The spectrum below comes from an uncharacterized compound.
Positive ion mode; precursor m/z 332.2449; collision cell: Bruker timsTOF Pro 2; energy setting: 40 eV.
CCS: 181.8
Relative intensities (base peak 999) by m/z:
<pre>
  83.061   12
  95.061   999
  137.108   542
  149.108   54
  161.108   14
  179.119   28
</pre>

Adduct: [M+H]+
Formula: C18H29N5O
Smiles: Cc1nn(C(C)C)cc1CNC(c1nccn1C)C1CCOCC1
